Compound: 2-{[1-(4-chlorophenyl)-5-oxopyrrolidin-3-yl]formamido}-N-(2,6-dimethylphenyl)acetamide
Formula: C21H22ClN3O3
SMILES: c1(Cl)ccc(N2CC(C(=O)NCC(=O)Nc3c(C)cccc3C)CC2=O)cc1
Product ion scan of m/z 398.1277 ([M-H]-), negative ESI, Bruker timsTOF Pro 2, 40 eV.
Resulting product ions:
dominant (30-100%): [98.0244 [C4H4NO2-]	112.0406 [C5H6NO2-]	124.0409 [C6H6NO2-]	259.1101]
intermediate (5-30%): [84.0089 [C3H2NO2-]	126.0115 [C6H5ClN-]	146.0615 [C9H8NO-]]
